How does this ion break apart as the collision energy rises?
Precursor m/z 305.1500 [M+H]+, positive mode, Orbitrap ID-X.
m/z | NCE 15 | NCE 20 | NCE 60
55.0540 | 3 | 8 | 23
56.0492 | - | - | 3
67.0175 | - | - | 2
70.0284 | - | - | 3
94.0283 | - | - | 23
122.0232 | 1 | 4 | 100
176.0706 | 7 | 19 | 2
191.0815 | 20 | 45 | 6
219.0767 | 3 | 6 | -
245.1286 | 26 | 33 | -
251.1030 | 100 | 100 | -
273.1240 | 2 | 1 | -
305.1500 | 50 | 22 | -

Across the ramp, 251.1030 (C12H15N2O4+) is the base peak at the low end and 122.0232 (C6H4NO2+) at the high end.
- Key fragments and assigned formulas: 251.1030 C12H15N2O4+, 245.1286 C14H17N2O2+, 191.0815 C10H11N2O2+, 176.0706 C10H10NO2+, 122.0232 C6H4NO2+, 94.0283 C5H4NO+, 55.0540 C4H7+
- What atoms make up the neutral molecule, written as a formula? C16H20N2O4
- Putative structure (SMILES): COC(=O)C1CCCN1C(=O)c1ccnc(OCC2CC2)c1
